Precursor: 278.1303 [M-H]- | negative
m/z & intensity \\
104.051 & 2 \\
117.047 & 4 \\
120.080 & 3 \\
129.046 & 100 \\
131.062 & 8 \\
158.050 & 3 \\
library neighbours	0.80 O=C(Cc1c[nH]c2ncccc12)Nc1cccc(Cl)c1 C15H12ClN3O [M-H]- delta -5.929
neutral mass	279.1372
formula	C17H17N3O
smiles	Cc1ccc(C)c(NC(=O)Cc2c[nH]c3ncccc23)c1
instrument	Bruker timsTOF Pro 2
collision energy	60 eV
ccs	169.3
